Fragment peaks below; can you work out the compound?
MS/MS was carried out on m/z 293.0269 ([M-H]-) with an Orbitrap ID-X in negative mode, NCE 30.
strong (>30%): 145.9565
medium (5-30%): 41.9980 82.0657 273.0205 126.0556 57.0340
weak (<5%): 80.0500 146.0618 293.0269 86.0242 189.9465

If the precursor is [M-H]-, then M = 293.0269 + 1.0073 = 294.0342 Da.
Even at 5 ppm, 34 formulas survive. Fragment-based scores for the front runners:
C6H10ClF3N4O4 -0.3 ppm, 44%
C11H13Cl2FN2O2 +1.2 ppm, 100%
C10H13ClFN2O3P +1.8 ppm, 100%
Fragment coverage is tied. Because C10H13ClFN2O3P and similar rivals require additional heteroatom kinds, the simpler C11H13Cl2FN2O2 is chosen (+1.2 ppm; RDBE 5).
MS2 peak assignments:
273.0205 C11H11Cl2N2O2-, loss of hydrogen fluoride (FH)
145.9565 C5H2Cl2N-, loss of C6H10FNO2
126.0556 C6H8NO2-, loss of C5H4Cl2FN
82.0657 C5H8N-, loss of C6H4Cl2FNO2
41.9980 CNO-, loss of C10H12Cl2FNO; cyanate
Bond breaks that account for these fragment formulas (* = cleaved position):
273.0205 *C(CNC(=O)c1cnc(Cl)cc1Cl)C(C)(C)O
145.9565 *c1cnc(Cl)cc1Cl
126.0556 *C(=O)NCC(*)C(C)(C)O
The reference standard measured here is (R)-4,6-DICHLORO-N-(2-FLUORO-3-HYDROXY-3-METHYLBUTYL)NICOTINAMIDE, C11H13Cl2FN2O2, CC(C)(O)C(F)CNC(=O)c1cnc(Cl)cc1Cl.
